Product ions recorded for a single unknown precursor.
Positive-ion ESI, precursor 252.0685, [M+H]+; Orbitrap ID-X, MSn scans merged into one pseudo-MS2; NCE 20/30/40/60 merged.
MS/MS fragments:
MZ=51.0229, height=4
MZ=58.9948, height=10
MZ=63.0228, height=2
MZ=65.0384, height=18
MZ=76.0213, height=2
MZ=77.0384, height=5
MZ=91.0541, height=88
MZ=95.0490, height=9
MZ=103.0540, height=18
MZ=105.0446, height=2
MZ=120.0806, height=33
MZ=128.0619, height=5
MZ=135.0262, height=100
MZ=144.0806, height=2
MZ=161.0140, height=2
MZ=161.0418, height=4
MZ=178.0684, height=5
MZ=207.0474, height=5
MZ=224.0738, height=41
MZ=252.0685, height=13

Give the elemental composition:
C12H13NO3S
Best-matching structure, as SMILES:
O=C(O)C1CSC(Cc2ccccc2)C(=O)N1
